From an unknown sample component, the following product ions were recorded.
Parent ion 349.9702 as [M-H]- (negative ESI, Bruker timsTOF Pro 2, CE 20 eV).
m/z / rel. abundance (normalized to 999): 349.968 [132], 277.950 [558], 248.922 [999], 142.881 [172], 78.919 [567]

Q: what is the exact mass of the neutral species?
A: 350.9776
Q: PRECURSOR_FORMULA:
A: C11H13BrNO5S-
Q: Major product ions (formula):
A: 277.950 C8H9BrNO3S-; 248.922 C7H6BrO3S-; 78.919 Br-
Q: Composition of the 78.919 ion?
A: Br-
Q: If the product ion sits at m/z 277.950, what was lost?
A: C3H4O2
Q: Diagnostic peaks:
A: 78.919 = bromide
Q: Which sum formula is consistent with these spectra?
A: C11H14BrNO5S
Q: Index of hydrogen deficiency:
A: 5
Q: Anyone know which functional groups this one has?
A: carboxylic acid, methoxy, sulfonamide, benzene ring, aryl bromide
Q: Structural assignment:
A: COc1ccc(S(=O)(=O)N(C)C(C)C(=O)O)c(Br)c1
